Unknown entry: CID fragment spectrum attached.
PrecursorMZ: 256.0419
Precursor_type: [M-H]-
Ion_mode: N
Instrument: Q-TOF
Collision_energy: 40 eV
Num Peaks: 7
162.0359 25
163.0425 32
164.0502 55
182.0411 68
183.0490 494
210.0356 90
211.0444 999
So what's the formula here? C14H8FNO3. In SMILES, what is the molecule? O=C(O)c1ccc2noc(-c3ccc(F)cc3)c2c1.
